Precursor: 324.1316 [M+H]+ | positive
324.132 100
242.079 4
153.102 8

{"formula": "C16H16F3N3O", "precursor_ion": "C16H17F3N3O+", "groups": "amide; benzene ring; pyrazole; trifluoromethyl", "smiles": "Cc1cnn(CC2CN(C(=O)c3ccccc3C(F)(F)F)C2)c1", "name": "4-methyl-1-({1-[2-(trifluoromethyl)benzoyl]azetidin-3-yl}methyl)-1H-pyrazole", "instrument": "Orbitrap ID-X", "collision_energy": "NCE 20"}
